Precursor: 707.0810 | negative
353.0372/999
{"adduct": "[2M-H]-", "formula": "C15H15ClN2O4S", "rdbe": "9", "instrument": "Bruker timsTOF Pro 2", "collision_energy": "20 eV", "ccs": "237.5"}
